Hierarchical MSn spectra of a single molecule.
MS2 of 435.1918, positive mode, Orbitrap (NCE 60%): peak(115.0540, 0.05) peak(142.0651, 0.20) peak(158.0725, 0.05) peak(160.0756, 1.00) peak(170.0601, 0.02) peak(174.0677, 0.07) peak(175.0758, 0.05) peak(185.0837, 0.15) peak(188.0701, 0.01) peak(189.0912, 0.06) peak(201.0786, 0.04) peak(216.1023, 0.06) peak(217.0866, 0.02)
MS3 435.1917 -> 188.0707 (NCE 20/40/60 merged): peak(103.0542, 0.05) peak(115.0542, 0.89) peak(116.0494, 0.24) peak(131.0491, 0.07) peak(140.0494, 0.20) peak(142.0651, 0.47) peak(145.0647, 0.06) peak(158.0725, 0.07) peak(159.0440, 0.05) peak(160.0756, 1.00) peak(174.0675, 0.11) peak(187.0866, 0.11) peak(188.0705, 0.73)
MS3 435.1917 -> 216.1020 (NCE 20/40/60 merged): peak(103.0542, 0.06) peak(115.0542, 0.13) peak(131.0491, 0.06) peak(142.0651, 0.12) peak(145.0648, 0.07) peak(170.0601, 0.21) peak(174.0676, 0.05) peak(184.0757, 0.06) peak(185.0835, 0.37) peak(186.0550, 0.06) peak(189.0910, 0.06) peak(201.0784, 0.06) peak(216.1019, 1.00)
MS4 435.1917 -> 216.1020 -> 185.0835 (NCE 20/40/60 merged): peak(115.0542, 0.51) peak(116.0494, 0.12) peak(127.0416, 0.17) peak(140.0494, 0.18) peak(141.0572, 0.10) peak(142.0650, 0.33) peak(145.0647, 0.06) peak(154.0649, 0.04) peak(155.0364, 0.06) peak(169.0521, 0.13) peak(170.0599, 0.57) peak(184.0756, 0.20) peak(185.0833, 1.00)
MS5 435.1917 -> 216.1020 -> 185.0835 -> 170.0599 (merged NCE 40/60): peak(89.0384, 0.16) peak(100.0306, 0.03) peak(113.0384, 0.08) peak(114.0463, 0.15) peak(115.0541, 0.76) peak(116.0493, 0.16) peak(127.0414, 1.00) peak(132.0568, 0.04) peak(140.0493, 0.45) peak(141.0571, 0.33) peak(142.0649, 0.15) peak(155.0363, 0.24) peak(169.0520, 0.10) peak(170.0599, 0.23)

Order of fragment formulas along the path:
C25H27N2O5+ -(C14H17NO3)-> C11H10NO2+
C25H27N2O5+ -(C12H13NO3)-> C13H14NO2+ -(CH3O)-> C12H11NO+ -(CH3)-> C11H8NO+
{"adduct": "[M+H]+", "formula": "C25H26N2O5", "smiles": "COC(=O)CC1c2cc(OC)c(OC)cc2CCN1C(=O)c1cc(C)c2ccccc2n1"}
